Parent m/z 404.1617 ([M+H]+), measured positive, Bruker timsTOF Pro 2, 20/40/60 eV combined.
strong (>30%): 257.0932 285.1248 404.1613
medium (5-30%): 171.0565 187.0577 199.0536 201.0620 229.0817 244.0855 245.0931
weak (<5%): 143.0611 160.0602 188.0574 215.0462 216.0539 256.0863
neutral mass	403.1532
precursor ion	C23H22N3O4+
fragments	285.1248 C16H17N2O3+, 257.0932 C14H13N2O3+, 245.0931 C13H13N2O3+, 215.0462 C11H7N2O3+, 188.0574 C10H8N2O2+, 171.0565 C10H7N2O+, 143.0611 C9H7N2+
formula	C23H21N3O4
rdbe	15
groups	nitrile; benzene ring
smiles	N#Cc1ccc(OCCCn2nc(-c3ccc4c(c3)OCCCO4)ccc2=O)cc1
